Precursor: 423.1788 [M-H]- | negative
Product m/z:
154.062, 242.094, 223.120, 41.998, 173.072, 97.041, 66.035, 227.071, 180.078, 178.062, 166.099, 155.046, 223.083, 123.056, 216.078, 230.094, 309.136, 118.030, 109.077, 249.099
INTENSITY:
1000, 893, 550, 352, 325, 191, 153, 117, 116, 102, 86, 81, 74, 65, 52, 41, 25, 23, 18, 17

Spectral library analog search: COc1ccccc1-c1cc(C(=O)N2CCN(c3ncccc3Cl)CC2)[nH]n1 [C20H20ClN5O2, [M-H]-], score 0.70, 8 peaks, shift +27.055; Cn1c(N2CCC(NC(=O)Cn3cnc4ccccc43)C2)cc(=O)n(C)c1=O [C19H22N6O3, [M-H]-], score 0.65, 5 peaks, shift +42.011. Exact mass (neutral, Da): 424.1859. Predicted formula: C21H24N6O4. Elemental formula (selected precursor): C21H23N6O4-. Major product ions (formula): 242.094 C13H12N3O2-; 223.120 C10H15N4O2-; 180.078 C8H10N3O2-; 173.072 C10H9N2O-; 154.062 C6H8N3O2-; 97.041 C4H5N2O-; 66.035 C4H4N-; 41.998 CNO-. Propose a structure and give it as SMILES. COc1ccccc1-c1cc(C(=O)N2CCN(c3cc(=O)n(C)c(=O)n3C)CC2)[nH]n1. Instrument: Orbitrap ID-X. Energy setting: NCE 45.
